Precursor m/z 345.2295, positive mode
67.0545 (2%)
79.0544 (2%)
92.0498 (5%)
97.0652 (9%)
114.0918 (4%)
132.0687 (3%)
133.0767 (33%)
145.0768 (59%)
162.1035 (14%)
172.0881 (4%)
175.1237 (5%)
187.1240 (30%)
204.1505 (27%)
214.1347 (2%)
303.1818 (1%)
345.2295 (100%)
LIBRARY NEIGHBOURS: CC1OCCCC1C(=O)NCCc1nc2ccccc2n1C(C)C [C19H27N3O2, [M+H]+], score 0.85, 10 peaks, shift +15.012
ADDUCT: [M+H]+
NEUTRAL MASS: 344.2212
FORMULA: C19H28N4O2
FRAGMENTS: 187.1240 C12H15N2+, 145.0768 C9H9N2+, 133.0767 C8H9N2+
GROUPS: amide; primary amine; benzene ring; imidazole
SMILES: C1CC(C(N)C(=O)NCCc2nc3ccccc3n2C(C)C)CCO1
INSTRUMENT: Bruker timsTOF Pro 2
COLLISION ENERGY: 20/40/60 eV combined
CCS: 183.7
